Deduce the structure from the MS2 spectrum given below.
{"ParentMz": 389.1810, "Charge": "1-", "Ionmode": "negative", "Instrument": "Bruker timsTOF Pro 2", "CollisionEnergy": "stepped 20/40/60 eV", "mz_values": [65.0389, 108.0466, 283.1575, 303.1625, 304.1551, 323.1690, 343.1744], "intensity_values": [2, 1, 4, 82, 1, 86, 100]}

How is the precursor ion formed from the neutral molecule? [M+HCOO]-
Composition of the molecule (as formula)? C16H23F3N4O
Please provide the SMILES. O=C(NCC1CC(F)CN1Cc1nccn1C)C1CCC(F)(F)C1
